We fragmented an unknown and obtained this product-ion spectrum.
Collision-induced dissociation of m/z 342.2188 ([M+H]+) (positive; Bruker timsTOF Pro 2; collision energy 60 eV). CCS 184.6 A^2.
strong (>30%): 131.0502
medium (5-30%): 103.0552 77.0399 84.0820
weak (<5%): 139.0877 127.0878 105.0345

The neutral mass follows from [M+H]+ as 342.2188 - 1.0073 = 341.2115 Da.
Formula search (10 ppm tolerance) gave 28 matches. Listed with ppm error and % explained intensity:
C13H27N9S +1.5 ppm, 100%
C20H27N3O2 +3.5 ppm, 100%
C15H28ClN7 +6.0 ppm, 100%
C15H25F2N7 -7.1 ppm, 100%
C13H24FN9O +8.0 ppm, 100%
C20H27N3O2 or C13H27N9S? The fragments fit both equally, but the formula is C20H27N3O2 (+3.5 ppm, RDBE 9).
Fragment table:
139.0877 C7H11N2O+, loss of C13H17NO
131.0502 C9H7O+, loss of C11H21N3O
103.0552 C8H7+, loss of C12H21N3O2
84.0820 C5H10N+, loss of C15H18N2O2; tetrahydropyridinium (piperidine type)
77.0399 C6H5+, loss of C14H23N3O2; phenyl
Fragment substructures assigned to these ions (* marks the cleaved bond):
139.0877 *CN1CCC(NC(*)=O)CC1
131.0502 *Cc1cc2ccccc2o1
Candidate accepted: CN(Cc1cc2ccccc2o1)C(=O)NC1CCN(CC2CC2)CC1, C20H27N3O2.
